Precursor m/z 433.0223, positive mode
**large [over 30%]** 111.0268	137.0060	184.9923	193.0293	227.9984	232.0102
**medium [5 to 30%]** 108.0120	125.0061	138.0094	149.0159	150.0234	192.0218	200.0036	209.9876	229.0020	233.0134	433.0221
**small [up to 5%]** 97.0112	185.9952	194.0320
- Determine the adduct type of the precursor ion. [M+H]+
- What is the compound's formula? C17H18Cl2N2O3S2
- What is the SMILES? CS(=O)(=O)NCCc1ccc(C(=O)N2CCc3c(ccc(Cl)c3Cl)C2)s1
- Instrument: Bruker timsTOF Pro 2
- CE: 40 eV
- Collision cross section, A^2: 195.0
